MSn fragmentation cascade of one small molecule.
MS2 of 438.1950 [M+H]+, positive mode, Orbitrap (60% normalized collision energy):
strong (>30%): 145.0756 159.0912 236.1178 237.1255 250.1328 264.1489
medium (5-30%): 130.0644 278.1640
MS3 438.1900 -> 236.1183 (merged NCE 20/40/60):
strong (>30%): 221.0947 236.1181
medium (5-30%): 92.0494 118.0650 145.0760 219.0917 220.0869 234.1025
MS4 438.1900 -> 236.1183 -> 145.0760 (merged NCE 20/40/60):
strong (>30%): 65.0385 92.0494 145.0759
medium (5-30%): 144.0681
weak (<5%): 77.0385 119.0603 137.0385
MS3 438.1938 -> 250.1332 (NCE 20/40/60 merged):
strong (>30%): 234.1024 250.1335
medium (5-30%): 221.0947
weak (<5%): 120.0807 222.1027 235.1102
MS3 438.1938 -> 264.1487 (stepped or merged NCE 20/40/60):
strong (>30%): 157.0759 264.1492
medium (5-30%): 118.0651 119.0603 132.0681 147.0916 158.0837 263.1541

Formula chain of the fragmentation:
C23H28N5O2S+ -(C8H14N2O2S)-> C15H14N3+ -(C6H5N)-> C9H9N2+
Best-fit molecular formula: C23H27N5O2S. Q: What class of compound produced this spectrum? Benzene and substituted derivatives / Sulfanilides. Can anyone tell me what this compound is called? 1-ETHYL-N-{3-[2-(1-PROPYL-1H-1,3-BENZODIAZOL-2-YL)ETHYL]PHENYL}-1H-PYRAZOLE-4-SULFONAMIDE. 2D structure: CCCn1c(CCc2cccc(NS(=O)(=O)c3cnn(CC)c3)c2)nc2ccccc21.
